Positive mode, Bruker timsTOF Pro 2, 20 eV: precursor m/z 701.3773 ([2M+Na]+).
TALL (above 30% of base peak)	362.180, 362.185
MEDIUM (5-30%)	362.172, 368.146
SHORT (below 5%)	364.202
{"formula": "C20H25N3O2", "fragments": "362.185 C20H25N3NaO2+"}
